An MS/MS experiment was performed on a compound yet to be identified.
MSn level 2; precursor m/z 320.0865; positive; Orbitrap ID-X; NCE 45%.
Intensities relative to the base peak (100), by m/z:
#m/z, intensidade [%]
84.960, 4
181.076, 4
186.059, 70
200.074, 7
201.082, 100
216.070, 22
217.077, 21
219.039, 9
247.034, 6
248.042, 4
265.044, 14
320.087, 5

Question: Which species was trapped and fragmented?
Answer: [M+H]+
Question: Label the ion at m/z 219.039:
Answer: C11H8FN2S+
Question: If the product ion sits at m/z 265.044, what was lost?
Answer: C3H5N
Question: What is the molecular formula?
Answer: C15H14FN3O2S
Question: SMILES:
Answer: CCC1=NS(=O)(=O)c2cccnc2N1c1ccc(F)c(C)c1
Question: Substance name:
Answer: 3-ETHYL-4-(4-FLUORO-3-METHYLPHENYL)-4H-PYRIDO[2,3-E][1,2,4]THIADIAZINE 1,1-DIOXIDE
